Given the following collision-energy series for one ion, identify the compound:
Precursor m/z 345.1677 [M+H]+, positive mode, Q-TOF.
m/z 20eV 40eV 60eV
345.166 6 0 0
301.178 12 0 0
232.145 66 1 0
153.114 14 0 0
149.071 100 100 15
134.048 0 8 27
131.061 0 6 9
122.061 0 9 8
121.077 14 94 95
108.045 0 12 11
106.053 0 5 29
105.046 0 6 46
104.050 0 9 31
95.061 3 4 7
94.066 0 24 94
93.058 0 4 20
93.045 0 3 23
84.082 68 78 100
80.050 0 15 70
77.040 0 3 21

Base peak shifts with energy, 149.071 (C8H9N2O+) first, then 84.082 (C5H10N+) at the top of the ramp.
{"fragments": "301.178 C15H21N6O+; 232.145 C13H18N3O+; 153.114 C7H13N4+; 149.071 C8H9N2O+; 121.077 C7H9N2+; 108.045 C6H6NO+; 106.053 C6H6N2+; 105.046 C6H5N2+", "formula": "C16H20N6O3", "smiles": "Cn1cc(C2CC2C(=O)N2CCCC(n3cc(C(=O)O)nn3)C2)cn1", "name": "1-{1-[2-(1-methyl-1H-pyrazol-4-yl)cyclopropanecarbonyl]piperidin-3-yl}-1H-1,2,3-triazole-4-carboxylic acid"}
